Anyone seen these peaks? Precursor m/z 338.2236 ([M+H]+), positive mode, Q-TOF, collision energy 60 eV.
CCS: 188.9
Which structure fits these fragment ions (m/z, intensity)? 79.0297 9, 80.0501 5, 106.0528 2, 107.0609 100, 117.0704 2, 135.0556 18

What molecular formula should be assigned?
C21H27N3O
Structure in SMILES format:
CC(C)c1ccc(C2CCCCN2C(=O)CCc2cnccn2)cc1
